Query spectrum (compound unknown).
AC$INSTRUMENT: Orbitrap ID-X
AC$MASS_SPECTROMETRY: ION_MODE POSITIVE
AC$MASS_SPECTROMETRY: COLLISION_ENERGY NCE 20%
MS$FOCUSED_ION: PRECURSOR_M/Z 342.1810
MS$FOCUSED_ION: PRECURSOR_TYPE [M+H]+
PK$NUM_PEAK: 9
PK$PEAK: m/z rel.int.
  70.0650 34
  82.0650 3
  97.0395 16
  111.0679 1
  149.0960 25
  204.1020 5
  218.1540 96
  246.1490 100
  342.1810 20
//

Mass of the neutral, [M+H]+ basis: 342.1810 - 1.0073 = 341.1737 Da
Mass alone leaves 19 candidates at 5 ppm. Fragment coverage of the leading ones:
C9H21F2N9O3 +0.5 ppm, 100%
C19H23N3O3 -0.6 ppm, 100%
C14H24ClN7O +1.9 ppm, 100%
Candidate C19H23N3O3 preferred (-0.6 ppm, RDBE 10); candidates such as C9H21F2N9O3 achieve the same coverage only with more heteroatom kinds.
Major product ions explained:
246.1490 C15H20NO2+, loss of C4H4N2O
218.1540 C14H20NO+, loss of C5H4N2O2
204.1020 C12H14NO2+, loss of C7H10N2O
149.0960 C10H13O+, loss of C9H11N3O2
97.0395 C4H5N2O+, loss of C15H19NO2
70.0650 C4H8N+, loss of C15H16N2O3; pyrrolinium (proline/pyrrolidine immonium)
Annotation: CC(C)c1ccc(OCC(=O)N2CCC(Oc3ncccn3)C2)cc1, C19H23N3O3
